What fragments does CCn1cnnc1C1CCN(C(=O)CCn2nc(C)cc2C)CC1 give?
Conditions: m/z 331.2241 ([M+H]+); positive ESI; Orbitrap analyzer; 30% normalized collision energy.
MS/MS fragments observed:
151.0866 100 = C8H11N2O+
235.1557 33 = C12H19N4O+
97.0760 8 = C5H9N2+
181.1449 3 = C9H17N4+
